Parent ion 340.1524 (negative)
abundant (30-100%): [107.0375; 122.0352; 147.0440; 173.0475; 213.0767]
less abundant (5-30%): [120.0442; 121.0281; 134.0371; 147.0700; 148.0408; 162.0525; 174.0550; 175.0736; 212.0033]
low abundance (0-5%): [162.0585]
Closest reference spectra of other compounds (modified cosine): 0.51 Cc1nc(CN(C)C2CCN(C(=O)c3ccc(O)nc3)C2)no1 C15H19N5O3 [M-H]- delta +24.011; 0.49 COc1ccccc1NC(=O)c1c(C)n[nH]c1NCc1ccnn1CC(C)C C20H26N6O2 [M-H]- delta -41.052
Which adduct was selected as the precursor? [M-H]-
State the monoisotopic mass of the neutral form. 341.1600
Which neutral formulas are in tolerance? C8H20F5N7O2 (-0.5 ppm), C16H19N7O2 (-1.0 ppm), C11H22F3N7S (-3.7 ppm), C24H20FN (+5.0 ppm), C16H21F6N (+5.4 ppm); 41 CHNOPSFCl formulas within 10 ppm
Chemical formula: C16H19N7O2
Peak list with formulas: 213.0767 C11H9N4O-; 175.0736 C7H7N6-; 134.0371 C6H4N3O-; 122.0352 C5H4N3O-; 107.0375 C4H3N4-
Functional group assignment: amide, methoxy, benzene ring, pyrazole
Proposed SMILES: COc1ccccc1NC(=O)c1c(C)n[nH]c1NCc1cnn(C)n1
Assigned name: N-(2-methoxyphenyl)-3-methyl-5-{[(2-methyl-2H-1,2,3-triazol-4-yl)methyl]amino}-1H-pyrazole-4-carboxamide
Which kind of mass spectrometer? Bruker timsTOF Pro 2
Energy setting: 40 eV
Collision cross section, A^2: 200.8
